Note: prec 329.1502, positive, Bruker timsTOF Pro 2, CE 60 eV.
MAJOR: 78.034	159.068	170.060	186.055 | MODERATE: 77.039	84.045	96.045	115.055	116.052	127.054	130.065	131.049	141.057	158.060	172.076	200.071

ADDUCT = [M+H]+
FORMULA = C18H20N2O4
SMILES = c1(Oc2ccc(OCC(=O)NC3CCCOC3)cc2)ccccn1
